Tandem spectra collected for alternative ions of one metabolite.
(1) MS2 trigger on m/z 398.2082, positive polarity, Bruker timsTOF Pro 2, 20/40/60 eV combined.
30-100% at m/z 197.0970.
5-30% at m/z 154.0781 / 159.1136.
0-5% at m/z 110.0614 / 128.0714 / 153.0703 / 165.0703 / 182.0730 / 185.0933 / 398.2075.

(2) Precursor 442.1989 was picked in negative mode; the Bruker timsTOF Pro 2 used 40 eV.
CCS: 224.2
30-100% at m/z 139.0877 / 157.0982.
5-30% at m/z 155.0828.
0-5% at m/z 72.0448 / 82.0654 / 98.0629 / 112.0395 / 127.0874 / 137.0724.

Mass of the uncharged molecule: 397.2009 from 398.2082 as [M+H]+, 397.2007 from 442.1989 as [M+HCOO]-.
1. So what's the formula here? C22H27N3O4
2. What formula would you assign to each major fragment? from the [M+H]+ precursor, 197.0970 C14H13O+, 159.1136 C7H15N2O2+, 154.0781 C12H10+
3. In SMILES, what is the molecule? C1(CC(=O)NC)CN(C(=O)NCc2ccc(-c3cccc(OC)c3)cc2)CC1O
